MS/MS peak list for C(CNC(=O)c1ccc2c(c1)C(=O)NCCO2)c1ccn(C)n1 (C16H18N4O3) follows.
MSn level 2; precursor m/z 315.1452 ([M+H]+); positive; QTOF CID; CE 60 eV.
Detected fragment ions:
77.038 (47, C6H5+), 79.018 (279), 79.055 (42, C6H7+), 91.018 (141, C6H3O+), 103.018 (46, C7H3O+), 106.066 (70, C7H8N+), 118.029 (54, C7H4NO+), 119.013 (209, C7H3O2+), 134.060 (68, C8H8NO+), 147.008 (999, C8H3O3+), 162.056 (76, C9H8NO2+), 190.050 (87, C10H8NO3+)
